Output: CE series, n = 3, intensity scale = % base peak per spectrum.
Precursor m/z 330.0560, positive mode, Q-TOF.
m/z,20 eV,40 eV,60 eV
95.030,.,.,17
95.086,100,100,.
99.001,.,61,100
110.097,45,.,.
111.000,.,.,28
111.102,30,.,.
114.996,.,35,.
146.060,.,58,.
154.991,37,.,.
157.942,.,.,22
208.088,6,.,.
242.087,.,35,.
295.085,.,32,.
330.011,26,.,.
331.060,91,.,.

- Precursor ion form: [M+H]+
- Annotate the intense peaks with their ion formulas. 295.085 C14H17NO4S+, 154.991 C7H4ClO2+, 111.000 C6H4Cl+, 110.097 C7H12N+, 95.086 C7H11+
- Formula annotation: C14H16ClNO4S
- SMILES: O=C(O)c1ccc(S(=O)(=O)NC2CCCC3CC32)c(Cl)c1
